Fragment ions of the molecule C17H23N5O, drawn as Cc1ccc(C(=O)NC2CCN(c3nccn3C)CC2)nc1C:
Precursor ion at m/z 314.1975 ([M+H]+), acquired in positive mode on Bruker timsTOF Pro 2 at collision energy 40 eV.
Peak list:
peaks <- data.frame(masses = c(110.0720, 164.1190, 136.0879, 106.0658, 314.1978, 207.1252),
  heights = c(100, 28, 11, 7, 6, 5),
  ion = c("C5H8N3+", "C9H14N3+", "C7H10N3+", "C7H8N+", "C17H24N5O+", "C10H15N4O+"))
CCS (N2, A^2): 178.4
